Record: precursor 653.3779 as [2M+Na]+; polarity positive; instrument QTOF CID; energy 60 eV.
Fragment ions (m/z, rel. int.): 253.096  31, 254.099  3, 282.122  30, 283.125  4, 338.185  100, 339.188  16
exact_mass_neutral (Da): 315.1947
Give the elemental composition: C18H25N3O2
Which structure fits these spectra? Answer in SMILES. CC1(C)CCN1C(=O)NC(CN1CCCC1=O)c1ccccc1
